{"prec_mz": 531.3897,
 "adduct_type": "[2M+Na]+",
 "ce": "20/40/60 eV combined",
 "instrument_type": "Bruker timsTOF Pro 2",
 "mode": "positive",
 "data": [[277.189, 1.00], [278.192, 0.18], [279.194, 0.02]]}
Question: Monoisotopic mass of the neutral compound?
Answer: 254.1994
Question: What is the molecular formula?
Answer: C14H26N2O2
Question: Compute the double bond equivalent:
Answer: 3
